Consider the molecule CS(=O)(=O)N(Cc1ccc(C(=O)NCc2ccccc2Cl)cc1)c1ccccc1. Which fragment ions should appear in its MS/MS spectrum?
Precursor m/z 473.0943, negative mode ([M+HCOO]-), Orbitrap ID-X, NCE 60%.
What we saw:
above 30% of base peak: 44.9977, 170.0273
5-30%: 76.9696, 155.0039
below 5%: 91.0424, 92.0500
